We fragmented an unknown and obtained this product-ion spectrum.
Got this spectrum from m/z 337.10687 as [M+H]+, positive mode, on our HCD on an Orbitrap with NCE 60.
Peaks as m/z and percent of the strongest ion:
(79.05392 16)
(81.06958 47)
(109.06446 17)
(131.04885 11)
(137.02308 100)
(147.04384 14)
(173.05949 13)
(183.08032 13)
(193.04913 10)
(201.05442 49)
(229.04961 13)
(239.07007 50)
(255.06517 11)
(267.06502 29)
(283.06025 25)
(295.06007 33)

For [M+H]+ the neutral molecule weighs 337.10687 - 1.0073 = 336.0996.
46 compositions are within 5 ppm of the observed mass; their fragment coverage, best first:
C18H18F2O2S +0.1 ppm, 100%
C20H16O5 -0.5 ppm, 100%
C10H14F2N6O5 +0.7 ppm, 100%
C13H16N6O3S -2.6 ppm, 100%
Coverage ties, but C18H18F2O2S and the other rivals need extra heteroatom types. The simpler C20H16O5 is right (-0.5 ppm; RDBE 13).
Explained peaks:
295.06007 C17H11O5+, loss of C3H6
267.06502 C16H11O4+, loss of C4H6O
255.06517 C15H11O4+, loss of C5H6O
173.05949 C11H9O2+, loss of C9H8O3
147.04384 C9H7O2+, loss of C11H10O3
131.04885 C9H7O+, loss of C11H10O4
Rough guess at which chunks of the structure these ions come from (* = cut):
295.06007 *C=Cc1c(O*)ccc(-c2coc3cc(O)ccc3c2=O)c1O
255.06517 *c1ccc(-c2coc3cc(O)ccc3c2=O)c(O)c1*
173.05949 *c1ccc2c(c1O)C=CC(C)(C)O2
147.04384 *c1ccc2c(=O)c(*)coc2c1
Pretty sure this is Glabrone, C20H16O5, SMILES CC1(C)C=Cc2c(ccc(-c3coc4cc(O)ccc4c3=O)c2O)O1.
Biosynthetic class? Shikimates and Phenylpropanoids; Isoflavonoids; Isoflavones
